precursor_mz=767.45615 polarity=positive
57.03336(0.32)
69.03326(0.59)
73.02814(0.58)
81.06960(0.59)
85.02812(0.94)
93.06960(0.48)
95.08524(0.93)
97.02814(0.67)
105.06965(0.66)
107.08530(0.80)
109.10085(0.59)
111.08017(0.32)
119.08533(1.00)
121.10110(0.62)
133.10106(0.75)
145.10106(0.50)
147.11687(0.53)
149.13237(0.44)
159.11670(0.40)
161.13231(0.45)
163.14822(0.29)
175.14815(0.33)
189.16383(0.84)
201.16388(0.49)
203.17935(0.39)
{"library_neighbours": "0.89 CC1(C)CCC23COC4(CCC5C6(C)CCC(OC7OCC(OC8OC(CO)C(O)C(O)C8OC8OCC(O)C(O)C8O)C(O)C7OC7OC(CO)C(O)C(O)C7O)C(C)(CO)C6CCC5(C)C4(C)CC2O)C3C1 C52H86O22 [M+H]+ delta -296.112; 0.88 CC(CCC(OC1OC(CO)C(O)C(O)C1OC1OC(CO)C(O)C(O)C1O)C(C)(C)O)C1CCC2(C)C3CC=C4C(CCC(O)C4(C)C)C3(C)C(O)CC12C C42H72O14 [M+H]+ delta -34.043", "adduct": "[M+H]+", "formula": "C41H66O13", "precursor_ion": "C41H67O13+", "rdbe": "9", "class": "Lipids and lipid-like molecules > Prenol lipids > Triterpenoids", "np_class": "Terpenoids / Triterpenoids / Oleanane triterpenoids", "name": "Cauloside C", "smiles": "CC1(C)CCC2(C(=O)O)CCC3(C)C(=CCC4C5(C)CCC(OC6OCC(O)C(O)C6OC6OC(CO)C(O)C(O)C6O)C(C)(CO)C5CCC43C)C2C1", "reported_from": "Hedera taurica, Caulophyllum thalictroides, Caulophyllum robustum, among others", "instrument": "Orbitrap ID-X", "collision_energy": "60% (normalized)"}
